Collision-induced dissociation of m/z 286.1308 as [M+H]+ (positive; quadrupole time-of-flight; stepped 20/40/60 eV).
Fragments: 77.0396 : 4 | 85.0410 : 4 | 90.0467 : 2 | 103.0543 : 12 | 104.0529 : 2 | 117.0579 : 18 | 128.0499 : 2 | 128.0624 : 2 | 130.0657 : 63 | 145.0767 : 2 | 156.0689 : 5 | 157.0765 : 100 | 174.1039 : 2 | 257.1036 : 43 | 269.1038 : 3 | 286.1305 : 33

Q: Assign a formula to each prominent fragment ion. 257.1036 C13H13N4O2+, 157.0765 C10H9N2+, 156.0689 C10H8N2+, 130.0657 C9H8N+, 117.0579 C8H7N+, 85.0410 C3H5N2O+, 77.0396 C6H5+. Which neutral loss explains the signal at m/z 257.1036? CH3N. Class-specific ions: 77.0396 = phenyl. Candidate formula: C14H15N5O2. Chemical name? 2-oxo-N-{[2-(1H-pyrazol-1-yl)phenyl]methyl}imidazolidine-4-carboxamide. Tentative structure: O=C1NCC(C(=O)NCc2ccccc2-n2cccn2)N1.
